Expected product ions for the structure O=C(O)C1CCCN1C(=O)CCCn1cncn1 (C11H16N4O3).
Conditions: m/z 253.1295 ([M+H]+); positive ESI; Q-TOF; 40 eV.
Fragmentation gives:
strong (>30%): 114.0557 [C5H8NO2+] 184.0975 [C9H14NO3+]
medium (5-30%): 70.0665 [C4H8N+] 116.0715 [C5H10NO2+]
weak (<5%): 138.0919 [C8H12NO+]
